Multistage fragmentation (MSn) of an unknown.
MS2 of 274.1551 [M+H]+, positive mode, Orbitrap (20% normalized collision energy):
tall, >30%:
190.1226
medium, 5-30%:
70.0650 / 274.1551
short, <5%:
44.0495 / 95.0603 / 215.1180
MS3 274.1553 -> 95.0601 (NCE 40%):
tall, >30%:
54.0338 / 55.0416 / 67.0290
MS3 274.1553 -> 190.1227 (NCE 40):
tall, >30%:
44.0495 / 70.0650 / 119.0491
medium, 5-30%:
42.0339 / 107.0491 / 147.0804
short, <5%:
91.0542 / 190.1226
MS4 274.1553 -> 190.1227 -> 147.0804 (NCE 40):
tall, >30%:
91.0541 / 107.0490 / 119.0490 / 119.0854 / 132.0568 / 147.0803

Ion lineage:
C15H20N3O2+ -(C3H4N2O)-> C12H16NO+ -(C2H5N)-> C10H11O+
Predicted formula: C15H19N3O2. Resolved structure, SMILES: Cc1nc(CN2CCC(c3ccc(O)cc3)CC2)no1.
